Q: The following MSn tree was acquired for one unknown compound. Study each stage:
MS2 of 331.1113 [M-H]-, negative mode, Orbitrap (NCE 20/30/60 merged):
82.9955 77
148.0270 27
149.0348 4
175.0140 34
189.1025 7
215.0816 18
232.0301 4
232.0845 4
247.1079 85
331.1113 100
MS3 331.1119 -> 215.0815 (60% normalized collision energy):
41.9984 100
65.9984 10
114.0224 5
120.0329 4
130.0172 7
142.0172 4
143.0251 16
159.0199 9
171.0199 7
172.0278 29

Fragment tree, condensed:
C17H19N2O3S- -(C5H8OS)-> C12H11N2O2-
Formula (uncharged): C17H20N2O3S. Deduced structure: CCCCC(=O)Nc1ccc(NC(=O)c2cccs2)cc1OC.
